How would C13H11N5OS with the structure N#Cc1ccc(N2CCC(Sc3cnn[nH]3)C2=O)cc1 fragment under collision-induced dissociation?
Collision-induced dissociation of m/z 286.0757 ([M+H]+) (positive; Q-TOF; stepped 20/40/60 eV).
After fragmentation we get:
MAJOR: 102.034	129.045	131.061	184.088	185.080	196.088	214.098	231.059	258.070	286.076. MODERATE: 72.999	75.026	130.043	142.053	157.077	203.065.
Collision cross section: 170.2
